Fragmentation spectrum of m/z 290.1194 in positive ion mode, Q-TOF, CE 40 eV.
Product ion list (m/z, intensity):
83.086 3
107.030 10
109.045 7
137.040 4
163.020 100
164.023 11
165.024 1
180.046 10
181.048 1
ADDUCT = [M+H-H2O]+
CANDIDATE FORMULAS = C8H20ClF2N5O3 (+1.3 ppm), C17H14FN5 (-2.1 ppm), C16H18FNO4 (+2.3 ppm), C16H21NO3S (-5.0 ppm), C6H20Cl2FN9 (+7.9 ppm); 34 CHNOPSFCl formulas within 10 ppm
FORMULA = C16H18FNO4
DIAGNOSTIC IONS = 109.045 = fluorobenzyl
SMILES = CCC(CC)(CNC(=O)c1cc2cccc(F)c2o1)C(=O)O
